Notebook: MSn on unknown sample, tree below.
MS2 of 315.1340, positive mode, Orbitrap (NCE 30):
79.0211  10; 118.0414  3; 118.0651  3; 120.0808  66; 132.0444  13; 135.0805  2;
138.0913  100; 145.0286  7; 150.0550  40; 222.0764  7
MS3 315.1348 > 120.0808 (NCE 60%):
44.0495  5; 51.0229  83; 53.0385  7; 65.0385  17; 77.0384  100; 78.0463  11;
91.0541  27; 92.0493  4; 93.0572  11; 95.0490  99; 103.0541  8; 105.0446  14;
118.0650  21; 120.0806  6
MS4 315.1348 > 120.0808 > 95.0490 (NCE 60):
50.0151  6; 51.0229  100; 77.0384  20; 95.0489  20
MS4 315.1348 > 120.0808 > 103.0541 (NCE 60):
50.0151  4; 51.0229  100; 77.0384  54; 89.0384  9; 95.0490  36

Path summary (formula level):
C17H19N2O4+ -(C9H9NO4)-> C8H10N+ -(H3N)-> C8H7+
{"adduct": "[M+H]+", "formula": "C17H18N2O4", "name": "HPOB", "smiles": "C(C(=O)N(CCO)c1ccccc1)c1ccc(C(=O)NO)cc1"}
